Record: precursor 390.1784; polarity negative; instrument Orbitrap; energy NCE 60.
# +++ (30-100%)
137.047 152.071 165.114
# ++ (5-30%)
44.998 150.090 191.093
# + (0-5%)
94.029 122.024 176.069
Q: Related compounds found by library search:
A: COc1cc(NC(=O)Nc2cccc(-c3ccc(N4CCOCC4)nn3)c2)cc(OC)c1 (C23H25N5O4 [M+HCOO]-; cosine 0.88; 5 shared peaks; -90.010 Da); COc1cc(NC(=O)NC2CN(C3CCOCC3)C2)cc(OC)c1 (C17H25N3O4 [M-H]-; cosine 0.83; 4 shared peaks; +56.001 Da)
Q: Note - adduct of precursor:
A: [M+HCOO]-
Q: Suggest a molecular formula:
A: C17H23N5O3
Q: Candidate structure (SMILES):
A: COc1cc(NC(=O)Nc2c(C)nc(N(C)C)nc2C)cc(OC)c1
